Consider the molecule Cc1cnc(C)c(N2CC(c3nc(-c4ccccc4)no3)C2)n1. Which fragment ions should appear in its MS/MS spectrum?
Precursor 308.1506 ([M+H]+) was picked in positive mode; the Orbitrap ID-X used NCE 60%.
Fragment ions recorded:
Large (> 30 %): m/z 109.076, 136.087
Medium (5–30 %): m/z 55.018, 56.049, 80.049, 95.049, 95.060, 96.055, 96.068, 107.060, 119.060, 134.071, 148.087
Small (≤ 5 %): m/z 42.034, 54.034, 68.049, 92.049, 135.091, 147.079, 162.102
